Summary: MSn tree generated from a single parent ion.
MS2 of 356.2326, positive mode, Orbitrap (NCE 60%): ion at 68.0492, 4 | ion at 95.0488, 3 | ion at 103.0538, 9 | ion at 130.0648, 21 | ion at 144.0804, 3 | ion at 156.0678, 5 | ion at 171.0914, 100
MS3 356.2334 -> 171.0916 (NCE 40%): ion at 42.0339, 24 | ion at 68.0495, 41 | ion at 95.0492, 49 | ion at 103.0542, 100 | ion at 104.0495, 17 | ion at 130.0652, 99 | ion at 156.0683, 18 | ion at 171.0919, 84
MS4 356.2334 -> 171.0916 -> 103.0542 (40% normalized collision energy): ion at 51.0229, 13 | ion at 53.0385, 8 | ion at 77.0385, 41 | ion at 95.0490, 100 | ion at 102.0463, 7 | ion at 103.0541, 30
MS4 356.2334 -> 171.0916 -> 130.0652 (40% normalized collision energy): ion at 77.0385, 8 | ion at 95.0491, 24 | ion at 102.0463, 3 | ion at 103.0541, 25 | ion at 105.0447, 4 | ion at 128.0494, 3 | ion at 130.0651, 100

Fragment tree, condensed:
C21H30N3O2+ -(C10H19NO2)-> C11H11N2+ -(C3H4N2)-> C8H7+
C21H30N3O2+ -(C10H19NO2)-> C11H11N2+ -(C2H3N)-> C9H8N+
Q: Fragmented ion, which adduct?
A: [M+H]+
Q: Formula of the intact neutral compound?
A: C21H29N3O2
Q: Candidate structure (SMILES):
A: Cc1nn(-c2ccccc2)cc1CNCC1CCC2(CCOCC2)C1O
